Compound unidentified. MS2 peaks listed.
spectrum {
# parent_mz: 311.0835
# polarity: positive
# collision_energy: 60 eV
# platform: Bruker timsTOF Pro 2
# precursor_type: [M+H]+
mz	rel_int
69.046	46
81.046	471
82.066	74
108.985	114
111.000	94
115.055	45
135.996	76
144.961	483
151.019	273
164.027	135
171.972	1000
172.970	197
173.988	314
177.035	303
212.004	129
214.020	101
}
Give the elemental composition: C14H16Cl2N4. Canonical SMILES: c1c(Cl)ccc(N2CCC(NCc3ncc[nH]3)C2)c1Cl.
